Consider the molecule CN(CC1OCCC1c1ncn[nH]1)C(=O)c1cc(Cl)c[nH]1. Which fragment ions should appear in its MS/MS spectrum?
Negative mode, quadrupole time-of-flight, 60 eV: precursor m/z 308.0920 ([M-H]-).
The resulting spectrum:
strong (>30%): 94.042 107.050 108.057 120.057 181.110
medium (5-30%): 99.997 121.052 135.067
Ion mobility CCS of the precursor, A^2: 166.1
